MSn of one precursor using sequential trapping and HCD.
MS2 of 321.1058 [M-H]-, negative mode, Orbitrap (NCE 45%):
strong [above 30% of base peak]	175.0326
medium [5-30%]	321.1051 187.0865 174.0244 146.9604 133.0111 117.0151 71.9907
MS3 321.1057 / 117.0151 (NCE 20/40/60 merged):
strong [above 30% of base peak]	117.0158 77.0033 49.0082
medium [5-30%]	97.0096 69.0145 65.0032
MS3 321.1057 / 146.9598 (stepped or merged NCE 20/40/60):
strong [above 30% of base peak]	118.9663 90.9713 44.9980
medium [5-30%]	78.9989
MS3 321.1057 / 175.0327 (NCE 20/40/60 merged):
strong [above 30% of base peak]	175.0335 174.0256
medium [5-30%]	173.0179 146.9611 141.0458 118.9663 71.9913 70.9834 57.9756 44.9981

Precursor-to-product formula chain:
C19H17N2OS-, minus C10H10O gives C9H7N2S-
FORMULA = C19H18N2OS
SMILES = c1cccc(-c2csc(NC(=O)C(CC)c3ccccc3)n2)c1
